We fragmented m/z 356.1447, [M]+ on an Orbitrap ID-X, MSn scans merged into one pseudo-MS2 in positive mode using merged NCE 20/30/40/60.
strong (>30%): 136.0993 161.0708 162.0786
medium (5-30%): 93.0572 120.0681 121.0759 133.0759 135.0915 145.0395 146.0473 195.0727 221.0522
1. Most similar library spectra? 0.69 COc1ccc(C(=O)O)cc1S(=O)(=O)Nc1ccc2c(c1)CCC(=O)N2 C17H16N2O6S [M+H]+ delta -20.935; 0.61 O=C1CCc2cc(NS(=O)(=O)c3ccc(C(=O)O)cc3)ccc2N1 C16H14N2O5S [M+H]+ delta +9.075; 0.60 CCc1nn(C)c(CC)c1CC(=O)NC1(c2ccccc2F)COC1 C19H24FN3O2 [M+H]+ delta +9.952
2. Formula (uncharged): C19H18F2N4O
3. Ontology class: Organoheterocyclic compounds > Quinolines and derivatives > Haloquinolines
4. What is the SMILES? Cc1cc(NC(=O)Nc2ccc(N(C)C)cc2)c2cc(F)cc(F)c2n1
